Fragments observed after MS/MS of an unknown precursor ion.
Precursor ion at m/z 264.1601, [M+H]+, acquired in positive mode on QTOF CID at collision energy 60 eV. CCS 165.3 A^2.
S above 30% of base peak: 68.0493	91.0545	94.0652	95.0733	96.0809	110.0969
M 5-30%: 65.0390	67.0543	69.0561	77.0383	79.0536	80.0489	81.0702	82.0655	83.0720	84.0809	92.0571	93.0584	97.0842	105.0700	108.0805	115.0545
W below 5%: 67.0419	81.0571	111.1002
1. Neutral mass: 263.1521
2. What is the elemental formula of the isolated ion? C15H22NO3+
3. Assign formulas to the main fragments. 110.0969 C7H12N+; 96.0809 C6H10N+; 91.0545 C7H7+
4. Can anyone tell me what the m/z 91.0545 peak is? C7H7+
5. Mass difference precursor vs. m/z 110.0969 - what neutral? C8H10O3
6. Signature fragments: 77.0383 = phenyl
7. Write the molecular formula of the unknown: C15H21NO3
8. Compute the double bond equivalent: 6
9. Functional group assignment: carboxylic acid, tertiary amine, benzene ring, pyrrolidine
10. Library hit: 3-methyl-1-[2-(3-methylphenoxy)ethyl]pyrrolidine-3-carboxylic acid
11. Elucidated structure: Cc1cccc(OCCN2CCC(C)(C(=O)O)C2)c1
